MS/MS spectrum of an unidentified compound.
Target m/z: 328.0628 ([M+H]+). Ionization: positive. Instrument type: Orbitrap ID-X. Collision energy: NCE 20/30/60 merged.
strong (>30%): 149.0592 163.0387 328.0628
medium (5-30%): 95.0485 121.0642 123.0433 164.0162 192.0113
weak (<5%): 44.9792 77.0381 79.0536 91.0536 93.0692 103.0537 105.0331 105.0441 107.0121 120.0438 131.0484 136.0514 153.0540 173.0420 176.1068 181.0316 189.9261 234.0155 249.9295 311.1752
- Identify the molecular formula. C17H13NO4S
- What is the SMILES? O=C(CSc1nc2ccccc2o1)c1ccc2c(c1)OCCO2
